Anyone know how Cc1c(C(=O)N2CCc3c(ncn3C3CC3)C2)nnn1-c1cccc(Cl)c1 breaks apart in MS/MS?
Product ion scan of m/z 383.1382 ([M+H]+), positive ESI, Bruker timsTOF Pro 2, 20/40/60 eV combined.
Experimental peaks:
95.0613 (5, C5H7N2+), 111.0001 (11, C6H4Cl+), 119.0628 (6), 120.0592 (5), 130.0654 (8, C9H8N+), 131.0716 (9, C9H9N+), 135.0925 (28, C8H11N2+), 147.0924 (41, C9H11N2+), 149.0588 (6), 152.0268 (25), 162.1033 (63, C9H12N3+), 164.0269 (14), 164.1183 (7, C9H14N3+), 190.0980 (26, C10H12N3O+), 192.0216 (19), 194.0343 (39, C11H4N3O+), 383.1392 (100, C19H20ClN6O+)
Ion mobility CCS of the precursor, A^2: 201.4
